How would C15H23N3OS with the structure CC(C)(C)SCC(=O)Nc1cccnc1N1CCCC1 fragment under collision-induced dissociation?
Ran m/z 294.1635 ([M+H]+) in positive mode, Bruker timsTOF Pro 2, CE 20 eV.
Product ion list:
tall (over 30%) | 238.102, 294.164
medium (5 to 30%) | 164.119, 220.091
short (up to 5%) | 276.153
Ion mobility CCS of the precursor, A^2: 173.9
